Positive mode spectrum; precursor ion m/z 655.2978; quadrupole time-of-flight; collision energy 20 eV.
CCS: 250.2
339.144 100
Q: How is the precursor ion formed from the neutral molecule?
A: [2M+Na]+
Q: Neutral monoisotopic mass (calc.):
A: 316.1535
Q: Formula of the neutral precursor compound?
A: C16H20N4O3
